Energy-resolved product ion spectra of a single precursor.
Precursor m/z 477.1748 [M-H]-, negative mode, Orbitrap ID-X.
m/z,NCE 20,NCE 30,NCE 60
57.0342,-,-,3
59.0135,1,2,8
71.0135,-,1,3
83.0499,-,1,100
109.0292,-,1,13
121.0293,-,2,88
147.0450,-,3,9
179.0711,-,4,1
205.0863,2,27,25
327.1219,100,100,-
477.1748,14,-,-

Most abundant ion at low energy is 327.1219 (C19H19O5-); at high energy it is 83.0499 (C5H7O-).
fragments: 327.1219 C19H19O5-, 205.0863 C12H13O3-, 121.0293 C7H5O2-, 109.0292 C6H5O2-, 83.0499 C5H7O-
formula: C24H30O10
np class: Shikimates and Phenylpropanoids; Diarylheptanoids; Linear diarylheptanoids
name: Oregonin
smiles: O=C(CCc1ccc(O)c(O)c1)CC(CCc1ccc(O)c(O)c1)OC1OCC(O)C(O)C1O
